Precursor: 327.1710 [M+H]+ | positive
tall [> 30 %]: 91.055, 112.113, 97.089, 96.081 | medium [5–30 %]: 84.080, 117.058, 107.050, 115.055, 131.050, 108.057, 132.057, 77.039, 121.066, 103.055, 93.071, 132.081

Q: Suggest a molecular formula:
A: C19H22N2O3
Q: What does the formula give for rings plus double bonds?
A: 10
Q: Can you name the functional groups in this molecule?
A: phenol; methoxy; urea; benzene ring
Q: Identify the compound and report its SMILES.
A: COc1ccccc1C1CC1NC(=O)NCCc1cccc(O)c1
Q: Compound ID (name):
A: 1-[2-(3-hydroxyphenyl)ethyl]-3-[2-(2-methoxyphenyl)cyclopropyl]urea
Q: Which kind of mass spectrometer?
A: Bruker timsTOF Pro 2
Q: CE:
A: 60 eV
Q: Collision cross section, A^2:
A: 175.5
